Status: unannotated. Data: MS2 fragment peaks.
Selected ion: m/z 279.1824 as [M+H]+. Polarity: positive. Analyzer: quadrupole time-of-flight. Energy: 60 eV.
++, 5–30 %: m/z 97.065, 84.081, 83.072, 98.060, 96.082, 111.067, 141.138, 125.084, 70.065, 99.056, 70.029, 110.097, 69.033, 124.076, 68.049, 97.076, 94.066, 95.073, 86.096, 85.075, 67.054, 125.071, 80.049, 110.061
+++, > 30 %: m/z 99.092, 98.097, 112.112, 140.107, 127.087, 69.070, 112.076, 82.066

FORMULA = C14H22N4O2
SMILES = CCCC1(C)C(=O)NCCN1Cc1noc(C2CC2)n1
